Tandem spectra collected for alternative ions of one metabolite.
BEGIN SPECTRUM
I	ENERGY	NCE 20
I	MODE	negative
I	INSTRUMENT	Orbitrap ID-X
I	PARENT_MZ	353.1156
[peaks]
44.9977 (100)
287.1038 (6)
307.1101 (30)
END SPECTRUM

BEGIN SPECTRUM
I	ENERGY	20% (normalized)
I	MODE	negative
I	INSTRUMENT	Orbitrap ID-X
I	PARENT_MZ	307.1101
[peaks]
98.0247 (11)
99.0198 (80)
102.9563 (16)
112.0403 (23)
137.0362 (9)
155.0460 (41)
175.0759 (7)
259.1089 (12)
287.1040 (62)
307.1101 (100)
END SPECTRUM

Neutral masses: 308.1174 from 353.1156 as [M+HCOO]-; 308.1174 from 307.1101 as [M-H]-.
Formula	C15H17FN2O4
Fragments	from the [M+HCOO]- precursor, 307.1101 C15H16FN2O4-; 287.1038 C15H15N2O4-
Smiles	COC(CNC(=O)CN1C(=O)CCC1=O)c1cccc(F)c1
